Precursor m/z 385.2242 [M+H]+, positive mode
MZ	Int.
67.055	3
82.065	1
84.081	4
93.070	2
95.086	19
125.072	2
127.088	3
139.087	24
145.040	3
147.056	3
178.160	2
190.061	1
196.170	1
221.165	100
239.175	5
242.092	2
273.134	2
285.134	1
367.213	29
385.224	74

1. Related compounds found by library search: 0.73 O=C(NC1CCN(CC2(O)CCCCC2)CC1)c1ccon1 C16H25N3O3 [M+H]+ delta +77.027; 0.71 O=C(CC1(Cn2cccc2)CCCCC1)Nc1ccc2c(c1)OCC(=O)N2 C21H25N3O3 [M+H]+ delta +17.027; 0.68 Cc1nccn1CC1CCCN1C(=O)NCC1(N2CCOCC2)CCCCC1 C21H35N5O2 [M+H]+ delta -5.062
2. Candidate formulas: C21H28N4O3 (+2.0 ppm), C11H29FN10O2S (-2.7 ppm), C20H33ClN2O3 (-2.7 ppm), C19H27F3N4O (+8.4 ppm); 59 CHNOPSFCl formulas within 10 ppm
3. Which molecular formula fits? C21H28N4O3
4. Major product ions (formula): 367.213 C21H27N4O2+; 221.165 C13H21N2O+; 139.087 C7H11N2O+
5. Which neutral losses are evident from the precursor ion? H2O (water) to 367.213
6. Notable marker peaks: 84.081 = tetrahydropyridinium (piperidine type)
7. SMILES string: O=C(NC1CCN(CC2(O)CCCCC2)CC1)c1nc2ccccc2c(=O)[nH]1
8. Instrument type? Bruker timsTOF Pro 2
9. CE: 20/40/60 eV combined
10. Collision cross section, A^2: 200.4
